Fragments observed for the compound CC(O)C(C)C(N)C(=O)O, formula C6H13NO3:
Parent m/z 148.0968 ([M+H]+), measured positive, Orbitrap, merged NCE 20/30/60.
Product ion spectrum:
intense (above 30% of base peak): 58.065,74.023,84.081. moderate (5-30%): 42.034,57.070,102.091,130.086,148.097.
